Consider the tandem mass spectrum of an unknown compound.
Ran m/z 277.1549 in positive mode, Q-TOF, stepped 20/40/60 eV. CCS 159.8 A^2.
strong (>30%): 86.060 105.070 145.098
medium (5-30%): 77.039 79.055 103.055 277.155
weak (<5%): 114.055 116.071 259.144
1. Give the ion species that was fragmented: [M+H]+
2. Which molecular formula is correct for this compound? C15H20N2O3
3. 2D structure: C(=O)(Cc1cccc(C)c1)N1CCOC(C(=O)NC)C1
4. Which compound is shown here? N-methyl-4-[2-(3-methylphenyl)acetyl]morpholine-2-carboxamide
